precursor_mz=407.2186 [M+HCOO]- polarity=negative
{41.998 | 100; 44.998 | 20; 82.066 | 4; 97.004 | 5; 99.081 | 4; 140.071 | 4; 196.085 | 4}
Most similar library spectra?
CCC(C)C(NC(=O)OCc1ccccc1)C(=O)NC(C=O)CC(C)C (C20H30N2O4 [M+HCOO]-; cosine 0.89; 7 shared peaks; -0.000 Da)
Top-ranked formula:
C20H30N2O4
Motif-indicating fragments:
41.998 = cyanate
Determine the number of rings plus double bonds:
7
Identify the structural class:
Benzene and substituted derivatives
Tentative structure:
CCCCC(C=O)NC(=O)C(CC(C)C)NC(=O)OCc1ccccc1
What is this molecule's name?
calpeptin
Which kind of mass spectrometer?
Orbitrap ID-X
CE:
60% (normalized)
